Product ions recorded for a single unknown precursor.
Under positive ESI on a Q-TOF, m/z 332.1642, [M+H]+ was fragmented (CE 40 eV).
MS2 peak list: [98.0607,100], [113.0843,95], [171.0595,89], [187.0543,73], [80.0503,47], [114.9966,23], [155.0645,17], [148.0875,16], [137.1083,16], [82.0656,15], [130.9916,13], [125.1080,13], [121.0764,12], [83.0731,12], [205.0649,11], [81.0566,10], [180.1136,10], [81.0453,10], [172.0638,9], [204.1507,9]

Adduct [M+H]+ -> M = 332.1642 - 1.0073 = 331.1569 Da
Tolerance 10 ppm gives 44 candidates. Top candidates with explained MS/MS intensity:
C12H19F2N7O2 +0.3 ppm, 67%
C14H25N3O4S +1.0 ppm, 89%
C13H23FN5O2P -1.3 ppm, 61%
C12H22FN7OS -6.4 ppm, 74%
Top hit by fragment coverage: C14H25N3O4S [+1.0 ppm, RDBE 4]
Fragments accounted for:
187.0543 C7H11N2O2S+, loss of C7H15NO2
171.0595 C7H11N2OS+, loss of C7H15NO3
114.9966 C3H3N2OS+, loss of C11H23NO3
113.0843 C6H11NO+, loss of C8H15N2O3S
98.0607 C5H8NO+, loss of C9H18N2O3S
82.0656 C5H8N+, loss of C9H18N2O4S
80.0503 C5H6N+, loss of C9H20N2O4S
Proposed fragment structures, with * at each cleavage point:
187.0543 *S(=O)(=O)c1cn(CC(C)C)cn1
98.0607 *C1CC(OC)CN1*
Spectrum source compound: COCC1CC(OC)CN1S(=O)(=O)c1cn(CC(C)C)cn1, C14H25N3O4S.
Alternative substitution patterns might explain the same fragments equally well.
